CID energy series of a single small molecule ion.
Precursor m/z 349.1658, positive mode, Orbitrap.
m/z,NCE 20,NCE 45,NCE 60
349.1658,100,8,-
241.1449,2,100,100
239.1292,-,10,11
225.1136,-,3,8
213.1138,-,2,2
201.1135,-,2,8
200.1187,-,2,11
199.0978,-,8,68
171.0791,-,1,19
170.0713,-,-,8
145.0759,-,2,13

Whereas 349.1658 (C20H21N4O2+) is the most intense fragment under gentle conditions, 241.1449 (C14H17N4+) prevails under harsh ones.
Ion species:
[M+H]+
Based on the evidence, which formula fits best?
C20H20N4O2
Enter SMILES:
Cc1cc(N(C)CC2COc3ccccc3O2)nc(-c2cccnc2)n1
